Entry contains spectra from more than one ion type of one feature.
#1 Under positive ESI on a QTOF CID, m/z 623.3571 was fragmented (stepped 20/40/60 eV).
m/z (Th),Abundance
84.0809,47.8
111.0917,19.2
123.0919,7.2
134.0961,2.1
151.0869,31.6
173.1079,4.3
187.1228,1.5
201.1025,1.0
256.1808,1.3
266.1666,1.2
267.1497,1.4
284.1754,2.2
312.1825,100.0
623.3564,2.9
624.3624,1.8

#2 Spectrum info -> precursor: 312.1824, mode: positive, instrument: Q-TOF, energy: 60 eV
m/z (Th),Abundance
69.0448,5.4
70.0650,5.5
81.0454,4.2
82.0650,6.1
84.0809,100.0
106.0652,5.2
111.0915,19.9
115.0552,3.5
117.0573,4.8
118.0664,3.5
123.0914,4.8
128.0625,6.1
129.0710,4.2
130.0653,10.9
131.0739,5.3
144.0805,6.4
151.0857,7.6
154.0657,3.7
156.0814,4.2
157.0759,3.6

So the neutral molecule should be 311.1749 from 623.3571 as [2M+H]+, 311.1751 from 312.1824 as [M+H]+.
Formula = C17H21N5O
Fragments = from the [M+H]+ precursor, 144.0805 C10H10N+; 130.0653 C9H8N+; 84.0809 C5H10N+; 82.0650 C5H8N+; 70.0650 C4H8N+
Smiles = CC1Cc2ccccc2N1C(=O)c1cn(CC2CCCN2)nn1
Name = 2-methyl-1-{1-[(pyrrolidin-2-yl)methyl]-1H-1,2,3-triazole-4-carbonyl}-2,3-dihydro-1H-indole
